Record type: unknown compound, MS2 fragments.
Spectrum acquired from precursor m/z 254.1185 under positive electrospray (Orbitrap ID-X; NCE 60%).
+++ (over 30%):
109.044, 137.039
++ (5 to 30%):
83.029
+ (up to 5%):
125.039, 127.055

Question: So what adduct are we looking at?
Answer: [M+H]+
Question: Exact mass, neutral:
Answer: 253.1114
Question: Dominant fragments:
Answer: 137.039 C8H6FO+, 125.039 C7H6FO+, 109.044 C7H6F+
Question: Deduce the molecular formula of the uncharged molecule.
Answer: C13H16FNO3
Question: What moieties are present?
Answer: carboxylic acid, amide, benzene ring, aryl fluoride
Question: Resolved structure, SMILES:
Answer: Cc1cc(F)ccc1C(=O)NCC(C)(C)C(=O)O
